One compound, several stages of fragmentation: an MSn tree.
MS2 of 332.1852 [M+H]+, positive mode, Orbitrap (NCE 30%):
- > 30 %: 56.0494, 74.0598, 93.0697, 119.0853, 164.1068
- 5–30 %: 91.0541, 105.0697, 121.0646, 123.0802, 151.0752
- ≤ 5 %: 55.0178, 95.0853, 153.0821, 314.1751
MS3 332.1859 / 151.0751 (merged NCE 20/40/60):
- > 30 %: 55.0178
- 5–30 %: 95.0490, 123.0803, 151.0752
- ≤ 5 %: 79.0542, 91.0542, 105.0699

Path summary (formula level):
C19H26NO4+, minus C10H15NO2 gives C9H11O2+
MolecularFormula: C19H25NO4
Predicted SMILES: CCc1ccccc1CC(=O)NC1CCOC2(C1)CC(C(=O)O)C2
